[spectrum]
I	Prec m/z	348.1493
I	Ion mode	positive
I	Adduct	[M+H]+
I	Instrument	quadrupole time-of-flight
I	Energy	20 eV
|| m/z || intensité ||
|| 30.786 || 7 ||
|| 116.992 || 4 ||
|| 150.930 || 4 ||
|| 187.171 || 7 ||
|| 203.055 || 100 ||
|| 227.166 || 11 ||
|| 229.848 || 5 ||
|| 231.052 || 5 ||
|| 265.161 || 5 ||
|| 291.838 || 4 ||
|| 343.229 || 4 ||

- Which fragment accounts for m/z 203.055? C9H7N4O2+
- Top-ranked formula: C16H21N5O2S
- What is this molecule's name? 6-{5-methyl-4-[3-(methylsulfanyl)azepane-1-carbonyl]-1H-pyrazol-1-yl}-2,3-dihydropyridazin-3-one
- SMILES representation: c1(=O)ccc(-n2ncc(C(=O)N3CCCCC(SC)C3)c2C)n[nH]1
